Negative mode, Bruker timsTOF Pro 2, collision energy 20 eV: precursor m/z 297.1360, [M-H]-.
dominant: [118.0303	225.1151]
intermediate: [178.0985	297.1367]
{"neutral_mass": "298.1430", "formula": "C16H18N4O2", "fragments": "225.1151 C13H13N4-, 178.0985 C9H12N3O-, 118.0303 C7H4NO-", "smiles": "CC(Oc1ccc(C#N)cc1)C(=O)Nc1cc(C(C)C)n[nH]1"}
